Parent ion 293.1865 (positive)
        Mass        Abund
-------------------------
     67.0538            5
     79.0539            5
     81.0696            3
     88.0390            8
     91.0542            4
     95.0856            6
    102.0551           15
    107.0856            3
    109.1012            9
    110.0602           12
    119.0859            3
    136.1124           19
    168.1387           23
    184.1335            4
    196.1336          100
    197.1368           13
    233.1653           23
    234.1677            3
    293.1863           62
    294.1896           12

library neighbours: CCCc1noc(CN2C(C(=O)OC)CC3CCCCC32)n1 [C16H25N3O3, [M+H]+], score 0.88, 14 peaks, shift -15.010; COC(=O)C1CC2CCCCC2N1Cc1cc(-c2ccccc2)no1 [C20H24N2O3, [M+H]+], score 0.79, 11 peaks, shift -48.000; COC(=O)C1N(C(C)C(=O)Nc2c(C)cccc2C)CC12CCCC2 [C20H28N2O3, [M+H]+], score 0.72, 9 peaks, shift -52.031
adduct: [M+H]+
neutral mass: 292.1787
candidate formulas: C9H24N8OS (-0.5 ppm), C16H24N2O3 (+1.8 ppm), C14H26F2N2S (+2.6 ppm), C15H29ClO3 (-4.4 ppm), C9H21FN8O2 (+7.1 ppm); 13 CHNOPSFCl formulas within 10 ppm
formula: C16H24N2O3
fragments: 233.1653 C14H21N2O+, 196.1336 C11H18NO2+, 168.1387 C10H18NO+, 136.1124 C9H14N+, 110.0602 C6H8NO+, 109.1012 C8H13+, 102.0551 C4H8NO2+, 88.0390 C3H6NO2+
smiles: CCc1cnc(CN2C(C(=O)OC)CC3CCCCC32)o1
name: methyl 1-[(5-ethyl-1,3-oxazol-2-yl)methyl]-octahydro-1H-indole-2-carboxylate
instrument: Bruker timsTOF Pro 2
collision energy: 20/40/60 eV combined
ccs: 167.6
